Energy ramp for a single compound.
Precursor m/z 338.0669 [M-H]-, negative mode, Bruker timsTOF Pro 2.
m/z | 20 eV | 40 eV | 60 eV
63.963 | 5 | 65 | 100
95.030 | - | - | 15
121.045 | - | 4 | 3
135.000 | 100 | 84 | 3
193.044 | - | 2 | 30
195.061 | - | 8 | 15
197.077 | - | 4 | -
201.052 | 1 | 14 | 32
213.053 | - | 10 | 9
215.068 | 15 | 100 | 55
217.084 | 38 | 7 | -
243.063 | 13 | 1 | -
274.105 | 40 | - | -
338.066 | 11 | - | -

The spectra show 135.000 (C3H5NO3S-) as the strongest signal at low energy, with 63.963 (O2S-) taking its place at high energy.
1. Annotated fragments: 201.052 C13H7F2-, 135.000 C3H5NO3S-, 95.030 C6H4F-, 63.963 O2S-
2. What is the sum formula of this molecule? C16H15F2NO3S
3. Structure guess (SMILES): O=S(=O)(CC(=O)NC)C(c1ccc(F)cc1)c1ccc(F)cc1
